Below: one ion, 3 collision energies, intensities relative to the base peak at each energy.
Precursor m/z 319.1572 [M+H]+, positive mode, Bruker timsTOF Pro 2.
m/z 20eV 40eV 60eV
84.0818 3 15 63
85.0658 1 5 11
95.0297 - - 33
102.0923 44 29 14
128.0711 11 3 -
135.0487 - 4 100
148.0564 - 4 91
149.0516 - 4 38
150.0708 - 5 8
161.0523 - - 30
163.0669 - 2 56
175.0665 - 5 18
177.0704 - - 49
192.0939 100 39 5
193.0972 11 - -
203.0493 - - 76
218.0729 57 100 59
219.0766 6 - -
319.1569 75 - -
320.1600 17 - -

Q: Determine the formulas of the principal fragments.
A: 218.0729 C11H9FN3O+, 192.0939 C10H11FN3+, 175.0665 C10H8FN2+, 163.0669 C9H8FN2+, 161.0523 C9H6FN2+, 128.0711 C6H10NO2+, 102.0923 C5H12NO+, 95.0297 C6H4F+
Q: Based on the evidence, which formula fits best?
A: C16H19FN4O2
Q: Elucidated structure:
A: Cn1nc(NC(=O)N2CCCC2CO)cc1-c1ccc(F)cc1
